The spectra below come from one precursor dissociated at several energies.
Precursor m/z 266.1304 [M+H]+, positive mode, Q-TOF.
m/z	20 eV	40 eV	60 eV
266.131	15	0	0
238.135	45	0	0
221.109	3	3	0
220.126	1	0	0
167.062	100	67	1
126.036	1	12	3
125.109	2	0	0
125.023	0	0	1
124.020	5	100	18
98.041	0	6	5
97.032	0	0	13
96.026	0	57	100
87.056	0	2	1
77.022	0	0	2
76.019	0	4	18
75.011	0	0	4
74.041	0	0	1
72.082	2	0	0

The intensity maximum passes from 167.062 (C8H8FN2O+) at low energy to 96.026 (C5H3FN+) at high energy.
1. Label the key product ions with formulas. 238.135 C12H17FN3O+; 167.062 C8H8FN2O+; 126.036 C6H5FNO+; 124.020 C6H3FNO+; 96.026 C5H3FN+
2. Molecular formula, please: C13H16FN3O2
3. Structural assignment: CCCC1C(=O)NCCN1C(=O)c1cncc(F)c1
